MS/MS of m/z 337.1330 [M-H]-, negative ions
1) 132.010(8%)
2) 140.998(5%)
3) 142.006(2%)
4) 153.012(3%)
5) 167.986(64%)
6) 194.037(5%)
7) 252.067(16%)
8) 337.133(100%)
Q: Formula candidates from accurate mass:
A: C13H24FN2O5P (-1.2 ppm), C17H23ClN2O3 (+1.6 ppm), C16H23N2O4P (+2.2 ppm), C16H28Cl2O3 (-3.8 ppm), C11H23F4N2O3P (+6.0 ppm); 53 CHNOPSFCl formulas within 10 ppm
Q: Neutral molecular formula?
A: C17H23ClN2O3
Q: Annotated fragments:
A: 194.037 C10H9ClNO-, 167.986 C7H3ClNO2-, 132.010 C7H2NO2-
Q: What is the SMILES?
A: c1cc(Cl)cc(NC(=O)N(C)C2CCC2)c1OCC1CCOC1
Q: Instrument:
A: Bruker timsTOF Pro 2
Q: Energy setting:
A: 20/40/60 eV combined
Q: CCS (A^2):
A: 184.0
